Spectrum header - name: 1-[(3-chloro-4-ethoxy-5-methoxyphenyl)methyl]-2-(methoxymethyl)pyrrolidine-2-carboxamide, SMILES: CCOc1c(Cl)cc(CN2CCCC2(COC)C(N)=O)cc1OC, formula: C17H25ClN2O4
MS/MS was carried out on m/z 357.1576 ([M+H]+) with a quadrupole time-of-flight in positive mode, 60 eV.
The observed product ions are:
#,m/z,relative abundance,assignment
1,171.0215,1000,C8H8ClO2+
2,155.9981,551,C7H5ClO2+
3,128.0029,469,C6H5ClO+
4,121.0292,146,C7H5O2+
5,77.0393,51,C6H5+
6,92.0261,32,
7,141.0111,25,C7H6ClO+
8,120.0213,25,
9,79.0556,23,C6H7+
